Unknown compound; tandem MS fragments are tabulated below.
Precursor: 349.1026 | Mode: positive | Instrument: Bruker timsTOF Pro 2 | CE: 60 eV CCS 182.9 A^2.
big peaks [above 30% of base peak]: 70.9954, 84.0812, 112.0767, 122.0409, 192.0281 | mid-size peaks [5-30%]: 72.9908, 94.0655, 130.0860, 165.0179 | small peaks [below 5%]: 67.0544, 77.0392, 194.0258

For [M+H]+ the neutral molecule weighs 349.1026 - 1.0073 = 348.0953.
Candidate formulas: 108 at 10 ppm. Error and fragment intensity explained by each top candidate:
C14H18F2N2O4S -0.6 ppm, 100%
C9H19ClF2N6O2S +1.9 ppm, 100%
C8H19F2N6O3PS +2.4 ppm, 100%
C17H17FN2O3S +2.7 ppm, 100%
Fragment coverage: C17H17FN2O3S equals C14H18F2N2O4S. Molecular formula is C17H17FN2O3S (+2.7 ppm, RDBE 10).
Going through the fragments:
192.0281 C10H7FNS+, loss of C7H11NO3
130.0860 C6H12NO2+, loss of C11H6FNOS
112.0767 C6H10NO+, loss of C11H8FNO2S
94.0655 C6H8N+, loss of C11H10FNO3S
84.0812 C5H10N+, loss of C12H8FNO3S; tetrahydropyridinium (piperidine type)
Best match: O=C(O)C1CCN(C(=O)Cc2csc(-c3ccc(F)cc3)n2)CC1 [C17H17FN2O3S]
